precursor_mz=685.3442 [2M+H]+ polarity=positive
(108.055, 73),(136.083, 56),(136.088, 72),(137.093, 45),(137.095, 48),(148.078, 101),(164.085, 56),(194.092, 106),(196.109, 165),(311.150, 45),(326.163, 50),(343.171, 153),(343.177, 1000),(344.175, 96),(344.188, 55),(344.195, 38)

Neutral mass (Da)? 342.1692
Empirical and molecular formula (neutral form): C18H22N4O3
Candidate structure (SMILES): COC(=O)C1CCc2nnc(C(=O)Nc3ccc(C)c(C)c3)n2CC1
Instrument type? Bruker timsTOF Pro 2
Energy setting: 60 eV
CCS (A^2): 278.6
